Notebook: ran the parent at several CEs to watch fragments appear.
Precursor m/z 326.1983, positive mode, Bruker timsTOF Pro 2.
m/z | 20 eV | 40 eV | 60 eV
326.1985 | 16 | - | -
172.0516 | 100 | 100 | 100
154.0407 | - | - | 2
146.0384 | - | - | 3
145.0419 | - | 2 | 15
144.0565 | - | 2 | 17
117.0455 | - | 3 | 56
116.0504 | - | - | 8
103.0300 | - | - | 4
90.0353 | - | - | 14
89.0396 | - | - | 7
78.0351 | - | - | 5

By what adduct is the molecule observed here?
[M+H]+
Give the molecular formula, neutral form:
C18H23N5O
Structure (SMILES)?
O=C(c1cccnc1-n1cccn1)N1CCN(C2CCCC2)CC1
